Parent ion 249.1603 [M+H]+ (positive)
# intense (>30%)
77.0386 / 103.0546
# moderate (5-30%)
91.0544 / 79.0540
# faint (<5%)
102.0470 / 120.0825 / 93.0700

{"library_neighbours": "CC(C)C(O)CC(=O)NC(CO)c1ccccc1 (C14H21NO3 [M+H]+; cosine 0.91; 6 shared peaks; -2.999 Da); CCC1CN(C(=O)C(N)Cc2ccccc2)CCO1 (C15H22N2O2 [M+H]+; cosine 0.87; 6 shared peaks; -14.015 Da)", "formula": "C14H20N2O2", "fragments": "103.0546 C8H7+, 91.0544 C7H7+, 77.0386 C6H5+", "name": "3-(2-cyclopropylethyl)-1-(2-hydroxy-1-phenylethyl)urea", "smiles": "O=C(NCCC1CC1)NC(CO)c1ccccc1", "instrument": "Bruker timsTOF Pro 2", "collision_energy": "60 eV", "ccs": "159.1"}
